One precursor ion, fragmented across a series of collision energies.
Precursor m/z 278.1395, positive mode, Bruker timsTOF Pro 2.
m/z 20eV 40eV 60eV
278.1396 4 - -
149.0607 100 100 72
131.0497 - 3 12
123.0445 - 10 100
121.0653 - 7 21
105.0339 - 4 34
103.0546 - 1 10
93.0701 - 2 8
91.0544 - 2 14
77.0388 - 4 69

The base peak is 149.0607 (C9H9O2+) when the collision energy is low and 123.0445 (C7H7O2+) when it is high.
1. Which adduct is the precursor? [M+H]+
2. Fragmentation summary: 149.0607 C9H9O2+, 131.0497 C9H7O+, 123.0445 C7H7O2+, 121.0653 C8H9O+, 105.0339 C7H5O+, 103.0546 C8H7+, 91.0544 C7H7+, 77.0388 C6H5+
3. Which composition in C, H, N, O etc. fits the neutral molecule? C15H19NO4
4. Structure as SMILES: CN(Cc1ccc2c(c1)OCCO2)CC1(C(=O)O)CC1
